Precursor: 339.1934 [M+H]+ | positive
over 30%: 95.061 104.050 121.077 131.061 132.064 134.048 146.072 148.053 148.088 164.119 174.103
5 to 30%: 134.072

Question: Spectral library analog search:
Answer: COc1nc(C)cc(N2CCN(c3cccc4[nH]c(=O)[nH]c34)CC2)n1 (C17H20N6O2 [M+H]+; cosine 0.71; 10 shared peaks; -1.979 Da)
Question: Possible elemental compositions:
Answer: C18H22N6O (+1.8 ppm), C17H32ClFOS (+4.4 ppm), C17H26N2O5 (+5.8 ppm), C13H28FN4O3P (-6.5 ppm); 36 CHNOPSFCl formulas within 10 ppm
Question: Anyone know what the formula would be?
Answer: C18H22N6O
Question: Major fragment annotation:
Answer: 164.119 C9H14N3+, 148.088 C8H10N3+, 131.061 C8H7N2+
Question: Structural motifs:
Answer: aniline nitrogen, benzene ring, piperazine, imidazole, pyrimidine
Question: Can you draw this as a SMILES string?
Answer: CC(C)c1nccc(N2CCN(c3cccc4[nH]c(=O)[nH]c34)CC2)n1
Question: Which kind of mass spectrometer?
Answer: Bruker timsTOF Pro 2
Question: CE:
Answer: 60 eV
Question: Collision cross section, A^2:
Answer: 191.8
